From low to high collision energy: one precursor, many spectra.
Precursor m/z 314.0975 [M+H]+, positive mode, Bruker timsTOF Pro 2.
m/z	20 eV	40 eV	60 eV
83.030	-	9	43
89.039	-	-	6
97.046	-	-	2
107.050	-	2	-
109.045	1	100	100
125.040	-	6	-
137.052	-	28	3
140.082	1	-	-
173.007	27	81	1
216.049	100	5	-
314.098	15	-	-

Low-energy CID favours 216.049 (C9H11FNO2S+), whereas high-energy CID favours 109.045 (C7H6F+).
1. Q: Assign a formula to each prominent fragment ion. 216.049 C9H11FNO2S+, 173.007 C7H6FO2S+, 109.045 C7H6F+
2. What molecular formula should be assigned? C13H16FN3O3S
3. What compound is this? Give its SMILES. CCc1noc(CN(C)S(=O)(=O)c2cc(C)ccc2F)n1
